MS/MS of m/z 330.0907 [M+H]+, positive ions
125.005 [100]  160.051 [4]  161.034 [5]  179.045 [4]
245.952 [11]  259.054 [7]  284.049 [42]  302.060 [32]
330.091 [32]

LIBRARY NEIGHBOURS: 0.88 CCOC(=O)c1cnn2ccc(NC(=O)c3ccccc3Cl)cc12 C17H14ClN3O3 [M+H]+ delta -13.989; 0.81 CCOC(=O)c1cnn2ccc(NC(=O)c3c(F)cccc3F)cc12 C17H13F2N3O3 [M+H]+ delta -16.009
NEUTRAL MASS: 329.0834
FORMULA: C16H15N3O3S
FRAGMENTS: 302.060 C14H12N3O3S+; 284.049 C14H10N3O2S+; 125.005 C6H5OS+
SMILES: CCOC(=O)c1cnn2ccc(NC(=O)c3cc(C)cs3)cc12
INSTRUMENT: Orbitrap ID-X
COLLISION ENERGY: NCE 30%
